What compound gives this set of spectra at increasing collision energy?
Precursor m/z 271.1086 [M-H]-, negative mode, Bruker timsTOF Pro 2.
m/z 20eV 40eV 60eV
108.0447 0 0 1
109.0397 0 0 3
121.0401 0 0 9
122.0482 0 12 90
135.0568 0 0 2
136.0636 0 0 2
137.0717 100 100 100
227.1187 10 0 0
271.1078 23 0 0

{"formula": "C15H16N2O3", "smiles": "CCc1ncn(Cc2cccc(C(=O)O)c2)c(=O)c1C"}
